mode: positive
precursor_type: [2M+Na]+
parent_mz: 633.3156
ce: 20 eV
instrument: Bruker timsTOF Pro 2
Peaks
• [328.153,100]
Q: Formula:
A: C17H23NO4
Q: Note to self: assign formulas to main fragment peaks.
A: 328.153 C17H23NNaO4+
